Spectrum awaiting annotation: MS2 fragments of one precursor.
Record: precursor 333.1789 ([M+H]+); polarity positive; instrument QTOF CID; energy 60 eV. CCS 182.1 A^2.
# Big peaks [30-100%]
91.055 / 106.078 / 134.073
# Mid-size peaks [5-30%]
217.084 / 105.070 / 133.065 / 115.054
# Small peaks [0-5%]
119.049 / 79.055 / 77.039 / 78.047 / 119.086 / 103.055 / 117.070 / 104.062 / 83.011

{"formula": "C16H23F3N2O2", "name": "2-amino-N-{[3,5-dimethyl-4-(2,2,2-trifluoroethoxy)phenyl]methyl}-N,2-dimethylpropanamide", "smiles": "Cc1cc(CN(C)C(=O)C(C)(C)N)cc(C)c1OCC(F)(F)F"}
